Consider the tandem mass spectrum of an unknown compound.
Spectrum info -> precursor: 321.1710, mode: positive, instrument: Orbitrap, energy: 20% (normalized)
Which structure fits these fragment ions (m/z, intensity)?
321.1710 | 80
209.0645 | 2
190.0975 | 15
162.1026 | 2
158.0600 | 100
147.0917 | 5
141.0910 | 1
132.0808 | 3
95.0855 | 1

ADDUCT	[M+H]+
NEUTRAL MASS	320.1637
PRECURSOR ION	C19H21N4O+
FRAGMENTS	190.0975 C10H12N3O+; 158.0600 C10H8NO+; 147.0917 C9H11N2+
FORMULA	C19H20N4O
RDBE	12
GROUPS	amide, aniline nitrogen, benzene ring, pyridine, indole, pyrrolidine
SMILES	Cn1c(C(=O)NC2CCN(c3ccccn3)C2)cc2ccccc21
